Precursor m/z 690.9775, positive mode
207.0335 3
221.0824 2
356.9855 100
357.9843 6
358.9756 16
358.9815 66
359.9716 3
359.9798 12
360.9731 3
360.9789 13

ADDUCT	[2M+Na]+
FORMULA	C12H12Cl2N2O3S
INSTRUMENT	Bruker timsTOF Pro 2
COLLISION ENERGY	40 eV
CCS	247.2
